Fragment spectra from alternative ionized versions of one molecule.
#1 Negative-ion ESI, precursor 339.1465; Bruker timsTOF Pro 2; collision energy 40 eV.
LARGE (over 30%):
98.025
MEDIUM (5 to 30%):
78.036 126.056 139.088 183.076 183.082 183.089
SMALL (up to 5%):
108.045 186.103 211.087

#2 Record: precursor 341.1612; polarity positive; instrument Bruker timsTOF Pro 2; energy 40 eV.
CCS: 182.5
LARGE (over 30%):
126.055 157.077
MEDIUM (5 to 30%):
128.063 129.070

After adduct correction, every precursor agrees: 340.1538 from 339.1465 as [M-H]-; 340.1539 from 341.1612 as [M+H]+.
Which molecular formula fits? C18H20N4O3. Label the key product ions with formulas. from the [M+H]+ precursor, 157.077 C10H9N2+; 126.055 C6H8NO2+. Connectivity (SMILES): CC(C(=O)N(C)Cc1cc(-c2ccccc2)[nH]n1)N1C(=O)CCC1=O.
